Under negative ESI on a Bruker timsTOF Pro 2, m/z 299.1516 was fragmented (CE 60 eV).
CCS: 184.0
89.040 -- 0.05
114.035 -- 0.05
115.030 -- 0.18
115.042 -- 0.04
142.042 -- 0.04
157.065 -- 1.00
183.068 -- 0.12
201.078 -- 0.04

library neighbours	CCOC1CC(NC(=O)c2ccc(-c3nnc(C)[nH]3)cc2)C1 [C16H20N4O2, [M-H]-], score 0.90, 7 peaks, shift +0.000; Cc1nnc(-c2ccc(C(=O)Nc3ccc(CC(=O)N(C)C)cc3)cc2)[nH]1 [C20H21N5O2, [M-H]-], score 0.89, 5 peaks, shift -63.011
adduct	[M-H]-
neutral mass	300.1586
formula	C16H20N4O2
fragments	201.078 C10H9N4O-; 183.068 C10H7N4-; 157.065 C11H9O-; 114.035 C8H4N-; 89.040 C7H5-
smiles	Cc1nnc(-c2ccc(C(=O)NC3CCOC3(C)C)cc2)[nH]1
name	N-(2,2-dimethyloxolan-3-yl)-4-(5-methyl-4H-1,2,4-triazol-3-yl)benzamide
